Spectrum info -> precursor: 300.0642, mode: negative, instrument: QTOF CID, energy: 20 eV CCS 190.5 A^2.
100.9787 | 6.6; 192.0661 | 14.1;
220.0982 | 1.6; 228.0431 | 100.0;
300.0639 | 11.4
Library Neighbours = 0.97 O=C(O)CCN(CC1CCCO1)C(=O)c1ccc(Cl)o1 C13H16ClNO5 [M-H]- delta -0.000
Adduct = [M-H]-
Neutral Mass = 301.0717
Formula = C13H16ClNO5
Fragments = 228.0431 C10H11ClNO3-; 192.0661 C10H10NO3-; 100.9787 C4H2ClO-
Groups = carboxylic acid; amide; furan; aryl chloride
Name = 3-[1-(5-chlorofuran-2-yl)-N-(oxan-4-yl)formamido]propanoic acid
Smiles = O=C(O)CCN(C(=O)c1ccc(Cl)o1)C1CCOCC1
